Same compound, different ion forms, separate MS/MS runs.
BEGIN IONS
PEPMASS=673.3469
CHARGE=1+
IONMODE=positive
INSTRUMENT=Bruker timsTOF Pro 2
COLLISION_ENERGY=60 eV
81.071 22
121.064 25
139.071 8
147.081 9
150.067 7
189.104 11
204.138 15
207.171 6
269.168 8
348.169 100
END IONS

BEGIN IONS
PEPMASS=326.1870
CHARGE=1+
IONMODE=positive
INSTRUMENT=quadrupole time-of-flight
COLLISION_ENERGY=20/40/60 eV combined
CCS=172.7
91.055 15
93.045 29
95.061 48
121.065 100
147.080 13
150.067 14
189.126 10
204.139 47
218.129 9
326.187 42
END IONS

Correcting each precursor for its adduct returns 325.1788 from 673.3469 as [2M+Na]+, 325.1797 from 326.1870 as [M+H]+.
Formula	C19H23N3O2
Fragments	from the [M+H]+ precursor, 204.139 C13H18NO+, 121.065 C8H9O+, 95.061 C5H7N2+, 93.045 C5H5N2+, 91.055 C7H7+
Smiles	COc1ccc(C2CCCCCN2C(=O)c2ccnc(C)n2)cc1
Name	2-(4-methoxyphenyl)-1-(2-methylpyrimidine-4-carbonyl)azepane
